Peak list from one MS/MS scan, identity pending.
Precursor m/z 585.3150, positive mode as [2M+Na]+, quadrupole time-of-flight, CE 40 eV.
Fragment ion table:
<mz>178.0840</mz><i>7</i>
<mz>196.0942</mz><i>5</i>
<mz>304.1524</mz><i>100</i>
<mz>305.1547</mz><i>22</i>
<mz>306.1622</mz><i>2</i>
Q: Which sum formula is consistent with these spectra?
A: C15H23NO4
Q: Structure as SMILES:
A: N(CCC(=O)O)(C(=O)C1CC=CCC1)C1CCOCC1
